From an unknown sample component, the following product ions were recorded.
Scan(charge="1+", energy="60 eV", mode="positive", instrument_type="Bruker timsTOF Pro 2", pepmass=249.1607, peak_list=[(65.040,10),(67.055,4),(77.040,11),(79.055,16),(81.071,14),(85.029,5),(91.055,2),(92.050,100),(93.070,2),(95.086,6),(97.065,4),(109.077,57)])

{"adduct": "[M+H]+", "formula": "C14H20N2O2", "smiles": "Cc1ccc(NC(=O)CCC2CCCCO2)nc1"}
